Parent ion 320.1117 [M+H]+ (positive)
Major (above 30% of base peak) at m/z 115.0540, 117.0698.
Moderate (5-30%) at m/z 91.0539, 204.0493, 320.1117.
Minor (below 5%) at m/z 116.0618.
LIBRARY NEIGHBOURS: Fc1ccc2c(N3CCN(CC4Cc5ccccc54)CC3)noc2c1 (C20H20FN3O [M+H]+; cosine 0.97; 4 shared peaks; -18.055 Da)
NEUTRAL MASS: 319.1045
FORMULA: C15H12F3N5
PRECURSOR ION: C15H13F3N5+
FRAGMENTS: 204.0493 C6H5F3N5+; 117.0698 C9H9+; 115.0540 C9H7+; 91.0539 C7H7+
DIAGNOSTIC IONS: 91.0539 = benzyl/tropylium
SMILES: FC(F)(F)c1cc(NCC2Cc3ccccc32)n2ncnc2n1
INSTRUMENT: Orbitrap ID-X
COLLISION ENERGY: merged NCE 20/30/60
